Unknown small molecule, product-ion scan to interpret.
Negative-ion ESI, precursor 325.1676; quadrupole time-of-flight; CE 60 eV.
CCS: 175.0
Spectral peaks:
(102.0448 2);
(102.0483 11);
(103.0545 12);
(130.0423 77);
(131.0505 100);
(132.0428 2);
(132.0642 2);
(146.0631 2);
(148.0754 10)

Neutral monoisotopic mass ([M-H]-): 325.1676 + 1.0073 = 326.1749 Da
The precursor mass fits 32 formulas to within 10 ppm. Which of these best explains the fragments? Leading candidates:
C11H22N10S -0.3 ppm, 99%
C15H23FN4O3 -1.7 ppm, 100%
C18H22N4O2 +1.8 ppm, 100%
C15H26N4O2S -8.5 ppm, 100%
Candidate C18H22N4O2 preferred (+1.8 ppm, RDBE 10); candidates such as C15H23FN4O3 achieve the same coverage only with more heteroatom kinds.
Interpreting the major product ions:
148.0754 C9H10NO-, loss of C9H11N3O
131.0505 C9H7O-, loss of C9H14N4O
130.0423 C7H4N3-, loss of C11H17NO2
103.0545 C8H7-, loss of C10H14N4O2
102.0483 C8H6-, loss of C10H15N4O2
The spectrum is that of 1-{[6-(dimethylamino)pyridin-2-yl]methyl}-3-(4-hydroxy-2,3-dihydro-1H-inden-1-yl)urea, C18H22N4O2, SMILES CN(C)c1cccc(CNC(=O)NC2CCc3c(O)cccc32)n1.
